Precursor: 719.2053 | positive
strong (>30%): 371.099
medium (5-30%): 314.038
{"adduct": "[2M+Na]+", "neutral_mass": "348.1079", "formula": "C16H20N4OS2", "instrument": "Bruker timsTOF Pro 2", "collision_energy": "60 eV", "ccs": "252.1"}
